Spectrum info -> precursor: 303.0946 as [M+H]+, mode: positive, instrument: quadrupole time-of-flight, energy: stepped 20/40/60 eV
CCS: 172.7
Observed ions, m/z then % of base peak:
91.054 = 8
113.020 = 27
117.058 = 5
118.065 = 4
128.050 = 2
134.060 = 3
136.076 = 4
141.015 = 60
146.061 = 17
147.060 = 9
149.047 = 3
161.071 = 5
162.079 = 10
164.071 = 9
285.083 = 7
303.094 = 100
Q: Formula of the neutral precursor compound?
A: C16H12F2N2O2
Q: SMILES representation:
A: CN1C(=O)Cc2cc(NC(=O)c3cc(F)ccc3F)ccc21
